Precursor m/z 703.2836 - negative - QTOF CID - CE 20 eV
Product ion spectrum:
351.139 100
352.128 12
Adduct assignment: [2M-H]-. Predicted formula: C17H24N2O4S. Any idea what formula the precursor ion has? C34H47N4O8S2-.
